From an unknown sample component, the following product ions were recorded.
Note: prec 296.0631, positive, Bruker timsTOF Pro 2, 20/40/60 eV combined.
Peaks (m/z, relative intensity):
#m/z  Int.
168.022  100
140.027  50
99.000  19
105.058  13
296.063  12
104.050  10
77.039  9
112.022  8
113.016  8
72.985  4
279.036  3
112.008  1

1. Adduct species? [M+H]+
2. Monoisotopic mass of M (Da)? 295.0546
3. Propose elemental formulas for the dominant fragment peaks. 140.027 C7H7ClN+, 113.016 C4H5N2S+, 112.022 C5H6NS+, 105.058 C7H7N+, 104.050 C7H6N+, 77.039 C6H5+
4. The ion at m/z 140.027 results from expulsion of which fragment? C6H8N2OS
5. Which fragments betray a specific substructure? 77.039 = phenyl
6. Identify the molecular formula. C13H14ClN3OS
7. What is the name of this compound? 2-chloro-N-[(4-methyl-1,3-thiazol-2-yl)methyl]-5-(methylamino)benzamide
8. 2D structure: CNc1ccc(Cl)c(C(=O)NCc2nc(C)cs2)c1
